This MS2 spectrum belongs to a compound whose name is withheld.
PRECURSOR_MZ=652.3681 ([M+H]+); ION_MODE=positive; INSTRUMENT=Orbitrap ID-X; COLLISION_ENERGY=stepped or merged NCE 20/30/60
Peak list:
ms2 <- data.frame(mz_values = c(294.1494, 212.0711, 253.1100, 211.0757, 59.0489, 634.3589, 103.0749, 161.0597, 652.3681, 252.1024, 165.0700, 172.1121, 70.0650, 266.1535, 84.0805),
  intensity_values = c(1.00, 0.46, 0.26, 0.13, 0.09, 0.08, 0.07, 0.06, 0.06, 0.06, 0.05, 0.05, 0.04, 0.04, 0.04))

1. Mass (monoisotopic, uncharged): 651.3619
2. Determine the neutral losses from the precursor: H2O (water) to 634.3589
3. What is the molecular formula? C34H53NO11
4. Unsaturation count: 9
5. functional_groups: phenol, alcohol, methoxy, tertiary amine, benzene ring, piperidine
6. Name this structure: Naloxegol
7. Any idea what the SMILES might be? C=CCN1CCC23c4c5ccc(O)c4OC2C(OCCOCCOCCOCCOCCOCCOCCOC)CCC3(O)C1C5
